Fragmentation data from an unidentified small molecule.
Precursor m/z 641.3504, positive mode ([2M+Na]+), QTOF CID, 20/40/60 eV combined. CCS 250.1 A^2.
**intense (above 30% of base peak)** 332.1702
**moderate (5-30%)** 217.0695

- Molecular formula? C14H23N5O3
- Enter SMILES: COc1ncnc(N(C)C)c1NC(=O)N1CC(C)OC(C)C1
